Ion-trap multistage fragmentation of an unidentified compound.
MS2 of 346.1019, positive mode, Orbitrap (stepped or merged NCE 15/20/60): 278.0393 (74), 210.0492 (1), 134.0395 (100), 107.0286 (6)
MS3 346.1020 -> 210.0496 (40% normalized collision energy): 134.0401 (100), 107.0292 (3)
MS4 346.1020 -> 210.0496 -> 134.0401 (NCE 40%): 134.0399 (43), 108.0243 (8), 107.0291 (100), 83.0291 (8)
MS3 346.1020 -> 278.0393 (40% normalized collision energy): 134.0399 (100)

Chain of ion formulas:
C17H17FN3O2S+ -(C5H8)-> C12H9FN3O2S+
Adduct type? [M+H]+. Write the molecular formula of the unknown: C17H16FN3O2S. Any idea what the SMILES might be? N#Cc1ccc(F)c(CSc2nc(O)cc(=O)n2C2CCCC2)c1.
